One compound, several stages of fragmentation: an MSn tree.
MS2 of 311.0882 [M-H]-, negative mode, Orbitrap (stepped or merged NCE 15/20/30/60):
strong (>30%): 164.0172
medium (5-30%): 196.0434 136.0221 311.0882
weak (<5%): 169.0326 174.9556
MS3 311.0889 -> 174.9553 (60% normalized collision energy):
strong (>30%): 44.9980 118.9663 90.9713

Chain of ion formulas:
C14H19N2O2S2- -(C6H18NO2)-> C8HNS2-
formula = C14H20N2O2S2
smiles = O(C)C(=O)c1c(NC(=S)NCCCC)sc2c1CCC2
